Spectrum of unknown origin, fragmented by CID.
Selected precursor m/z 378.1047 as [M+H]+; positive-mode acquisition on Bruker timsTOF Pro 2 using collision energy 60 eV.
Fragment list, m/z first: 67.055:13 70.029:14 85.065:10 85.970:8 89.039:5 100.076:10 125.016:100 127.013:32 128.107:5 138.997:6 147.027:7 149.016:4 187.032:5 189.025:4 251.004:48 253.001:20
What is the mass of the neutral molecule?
377.0965
Elemental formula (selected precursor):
C18H21ClN3O2S+
Fragment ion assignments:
251.004 C11H8ClN2OS+; 125.016 C7H6Cl+; 70.029 C3H4NO+
The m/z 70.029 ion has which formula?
C3H4NO+
The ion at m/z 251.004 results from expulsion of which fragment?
C7H13NO
Motif-indicating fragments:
125.016 = chlorobenzyl, 100.076 = methylene-morpholinium
Assigned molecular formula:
C18H20ClN3O2S
Substructures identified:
urea, benzene ring, morpholine, thiazole, aryl chloride
Give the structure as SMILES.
O=C(Nc1ncc(Cc2ccccc2Cl)s1)N1CCOC2(CCC2)C1
